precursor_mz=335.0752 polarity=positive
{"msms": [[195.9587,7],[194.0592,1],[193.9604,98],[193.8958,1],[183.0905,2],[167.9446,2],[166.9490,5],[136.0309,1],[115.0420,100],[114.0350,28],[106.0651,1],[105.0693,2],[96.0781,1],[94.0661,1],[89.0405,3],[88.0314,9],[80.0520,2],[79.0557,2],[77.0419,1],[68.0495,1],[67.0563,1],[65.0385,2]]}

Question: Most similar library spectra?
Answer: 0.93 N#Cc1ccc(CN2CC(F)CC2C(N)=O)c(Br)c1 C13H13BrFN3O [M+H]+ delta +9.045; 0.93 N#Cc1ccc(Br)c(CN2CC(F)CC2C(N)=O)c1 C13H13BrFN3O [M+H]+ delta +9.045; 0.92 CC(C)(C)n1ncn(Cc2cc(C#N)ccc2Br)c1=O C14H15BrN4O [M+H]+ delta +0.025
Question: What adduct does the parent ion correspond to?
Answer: [M+H]+
Question: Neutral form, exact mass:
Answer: 334.0681
Question: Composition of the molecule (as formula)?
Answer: C16H19BrN2O
Question: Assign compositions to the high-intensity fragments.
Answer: 193.9604 C8H5BrN+; 166.9490 C7H4Br+; 115.0420 C8H5N+; 114.0350 C8H4N+
Question: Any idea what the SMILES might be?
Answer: N#Cc1ccc(CN2CCC(C3CCOC3)C2)c(Br)c1
Question: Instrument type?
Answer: Bruker timsTOF Pro 2
Question: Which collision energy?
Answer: 60 eV
Question: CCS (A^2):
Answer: 173.7
